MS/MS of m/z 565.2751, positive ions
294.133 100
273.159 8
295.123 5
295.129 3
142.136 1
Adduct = [2M+Na]+
Formula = C14H17N5O
Fragments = 294.133 C14H17N5NaO+
Smiles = CC1CN(C(=O)c2cc(-n3cccn3)ccn2)CCN1
Instrument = Bruker timsTOF Pro 2
Collision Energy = 20/40/60 eV combined
Ccs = 246.8
